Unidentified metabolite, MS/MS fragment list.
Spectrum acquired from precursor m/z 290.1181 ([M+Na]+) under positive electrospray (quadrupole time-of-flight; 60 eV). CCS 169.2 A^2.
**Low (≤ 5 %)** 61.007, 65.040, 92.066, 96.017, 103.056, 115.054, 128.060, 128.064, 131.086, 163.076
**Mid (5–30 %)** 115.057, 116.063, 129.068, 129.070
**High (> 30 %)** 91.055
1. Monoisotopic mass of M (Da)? 267.1293
2. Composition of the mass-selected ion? C14H21NNaO2S+
3. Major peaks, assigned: 116.063 C9H8+, 115.054 C9H7+, 91.055 C7H7+
4. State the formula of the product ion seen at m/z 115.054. C9H7+
5. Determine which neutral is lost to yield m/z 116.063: C5H13NNaO2S
6. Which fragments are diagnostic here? 91.055 = benzyl/tropylium
7. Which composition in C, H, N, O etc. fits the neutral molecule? C14H21NO2S
8. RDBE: 5
9. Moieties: sulfonamide; benzene ring
10. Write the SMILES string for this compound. O=S(=O)(CCCC)NC(c1ccccc1)C1CC1
